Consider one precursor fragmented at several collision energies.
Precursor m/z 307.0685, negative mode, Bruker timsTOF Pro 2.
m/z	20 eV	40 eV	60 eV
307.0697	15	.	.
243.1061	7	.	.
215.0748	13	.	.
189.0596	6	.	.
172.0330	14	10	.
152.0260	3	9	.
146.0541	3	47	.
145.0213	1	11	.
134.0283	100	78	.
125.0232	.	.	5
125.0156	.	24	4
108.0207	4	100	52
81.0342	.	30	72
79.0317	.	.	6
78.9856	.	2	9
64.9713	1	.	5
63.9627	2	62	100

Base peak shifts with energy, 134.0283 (C4H8NO2S-) first, then 63.9627 (O2S-) at the top of the ramp.
1. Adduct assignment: [M-H]-
2. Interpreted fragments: 215.0748 C8H9F2N4O-; 172.0330 C6H4F2N3O-; 146.0541 C5H6F2N3-; 134.0283 C4H8NO2S-; 108.0207 C4H2N3O-; 81.0342 C5H5O-; 63.9627 O2S-
3. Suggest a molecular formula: C10H14F2N4O3S
4. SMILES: O=C(Nc1cnn(CC(F)F)c1)N1CCS(=O)(=O)CC1
